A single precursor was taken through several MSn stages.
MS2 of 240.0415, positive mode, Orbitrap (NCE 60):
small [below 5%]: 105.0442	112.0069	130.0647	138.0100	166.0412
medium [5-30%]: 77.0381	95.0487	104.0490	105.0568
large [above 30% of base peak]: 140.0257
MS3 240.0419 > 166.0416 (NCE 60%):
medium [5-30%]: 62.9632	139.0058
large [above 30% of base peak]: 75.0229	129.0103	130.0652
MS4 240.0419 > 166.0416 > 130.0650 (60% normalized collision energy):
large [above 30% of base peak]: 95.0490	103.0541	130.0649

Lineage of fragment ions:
C11H11ClNO3+ -(C2H2O3)-> C9H9ClN+ -(ClH)-> C9H8N+
Note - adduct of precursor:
[M+H]+
Determine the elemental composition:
C11H10ClNO3
Elucidated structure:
O=C(O)C1CC(=O)N(c2ccccc2Cl)C1
